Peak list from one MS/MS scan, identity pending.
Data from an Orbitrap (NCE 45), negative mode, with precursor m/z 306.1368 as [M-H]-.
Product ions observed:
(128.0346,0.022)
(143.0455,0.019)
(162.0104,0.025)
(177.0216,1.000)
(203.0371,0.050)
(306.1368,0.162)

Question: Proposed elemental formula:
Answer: C16H22ClN3O
Question: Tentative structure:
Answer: CC(CCCNCCO)Nc1ccnc2cc(Cl)ccc12
Question: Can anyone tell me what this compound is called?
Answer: Cletoquine
